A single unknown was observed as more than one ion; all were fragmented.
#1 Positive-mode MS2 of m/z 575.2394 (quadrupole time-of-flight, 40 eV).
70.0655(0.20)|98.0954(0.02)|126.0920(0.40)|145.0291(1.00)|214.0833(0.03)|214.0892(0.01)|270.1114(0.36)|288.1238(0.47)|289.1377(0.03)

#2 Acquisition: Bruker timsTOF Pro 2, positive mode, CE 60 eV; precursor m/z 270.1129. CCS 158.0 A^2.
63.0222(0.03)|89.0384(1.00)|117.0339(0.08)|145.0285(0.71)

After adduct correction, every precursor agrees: 287.1161 from 575.2394 as [2M+H]+, 287.1162 from 270.1129 as [M+H-H2O]+.
- What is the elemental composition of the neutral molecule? C16H17NO4
- Assign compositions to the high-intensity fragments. from the [M+H-H2O]+ precursor, 145.0285 C9H5O2+, 117.0339 C8H5O+, 89.0384 C7H5+
- Tentative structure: CC(CN(C(=O)c1coc2ccccc12)C1CC1)C(=O)O
